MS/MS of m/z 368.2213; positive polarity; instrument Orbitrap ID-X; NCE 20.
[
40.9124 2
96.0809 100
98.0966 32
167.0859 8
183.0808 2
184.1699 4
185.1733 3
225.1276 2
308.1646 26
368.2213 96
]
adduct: [M+H]+
formula: C23H29NO3
fragments: 308.1646 C20H22NO2+; 98.0966 C6H12N+; 96.0809 C6H10N+
name: Propiverine
smiles: CCCOC(C(=O)OC1CCN(C)CC1)(c1ccccc1)c1ccccc1
